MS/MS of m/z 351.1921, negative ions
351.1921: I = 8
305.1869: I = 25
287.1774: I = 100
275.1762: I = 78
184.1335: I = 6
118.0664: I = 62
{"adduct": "[M+HCOO]-", "candidate_formulas": "C12H27ClN6O (+1.3 ppm), C17H26N2O3 (-1.5 ppm), C11H27N6O2P (+1.9 ppm), C14H27FN2O4 (-5.2 ppm); 14 CHNOPSFCl formulas within 10 ppm", "formula": "C17H26N2O3", "neutral_losses": "CH2O2 (formic acid from the adduct) to 305.1869", "smiles": "CC1(C)CC(NC(=O)NC(CO)c2ccccc2)C(C)(C)O1", "name": "1-(2-hydroxy-1-phenylethyl)-3-(2,2,5,5-tetramethyloxolan-3-yl)urea", "instrument": "Bruker timsTOF Pro 2", "collision_energy": "20 eV", "ccs": "190.3"}
